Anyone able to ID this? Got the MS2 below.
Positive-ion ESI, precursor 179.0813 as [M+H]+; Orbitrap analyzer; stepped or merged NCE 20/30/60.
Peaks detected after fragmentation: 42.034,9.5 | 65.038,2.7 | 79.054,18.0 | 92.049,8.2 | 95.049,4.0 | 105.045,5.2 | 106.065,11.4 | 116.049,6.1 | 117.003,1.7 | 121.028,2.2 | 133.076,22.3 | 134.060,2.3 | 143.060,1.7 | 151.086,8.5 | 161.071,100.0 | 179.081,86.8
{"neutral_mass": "178.0742", "precursor_ion": "C9H11N2O2+", "fragments": "161.071 C9H9N2O+, 151.086 C8H11N2O+, 133.076 C8H9N2+, 116.049 C8H6N+, 106.065 C7H8N+, 105.045 C6H5N2+, 92.049 C6H6N+", "neutral_losses": "H2O (water) to 161.071; CO (carbon monoxide) to 151.086; CH2O2 (formic acid (or H2O + CO)) to 133.076; C3H6O2 (C3H6O2 (methyl acetate or propionic acid)) to 105.045", "formula": "C9H10N2O2", "rdbe": "6", "groups": "carboxylic acid; aniline nitrogen; pyridine", "smiles": "Nc1ncc2c(c1C(=O)O)CCC2"}
